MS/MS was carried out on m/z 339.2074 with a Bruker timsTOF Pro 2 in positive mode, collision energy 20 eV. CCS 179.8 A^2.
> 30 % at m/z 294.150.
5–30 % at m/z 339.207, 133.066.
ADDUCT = [M+H]+
FORMULA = C21H26N2O2
NEUTRAL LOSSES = C2H7N (dimethylamine or ethylamine) to 294.150
SMILES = O1CCc2ccccc2C1C(=O)N(CCN(C)C)Cc1ccccc1
